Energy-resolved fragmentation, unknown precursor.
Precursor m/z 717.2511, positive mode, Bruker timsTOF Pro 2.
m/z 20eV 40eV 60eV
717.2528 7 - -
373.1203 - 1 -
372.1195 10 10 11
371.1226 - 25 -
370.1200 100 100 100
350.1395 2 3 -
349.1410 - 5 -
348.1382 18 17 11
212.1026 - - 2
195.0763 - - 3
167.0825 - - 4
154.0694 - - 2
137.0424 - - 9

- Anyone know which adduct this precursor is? [2M+Na]+
- What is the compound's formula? C17H21N3O3S
- Give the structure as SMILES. CC1(C2CC2)NC(=O)N(CC(=O)N2CCCC2c2ccsc2)C1=O
- Chemical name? 5-cyclopropyl-5-methyl-3-{2-oxo-2-[2-(thiophen-3-yl)pyrrolidin-1-yl]ethyl}imidazolidine-2,4-dione
